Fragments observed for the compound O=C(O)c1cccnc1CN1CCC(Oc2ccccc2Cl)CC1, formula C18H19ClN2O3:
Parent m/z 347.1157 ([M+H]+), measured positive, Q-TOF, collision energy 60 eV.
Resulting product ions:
5-30%: [68.0501 / 84.0814 / 94.0654 / 97.0896 / 119.0606 / 120.0459 / 125.0171 / 130.0647 / 131.0494 / 141.0107 / 146.0741 / 147.0561]
30-100%: [80.0496 / 82.0652 / 92.0501 / 93.0580 / 96.0816 / 108.0452 / 136.0403 / 163.0522]
Ion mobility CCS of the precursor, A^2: 180.0
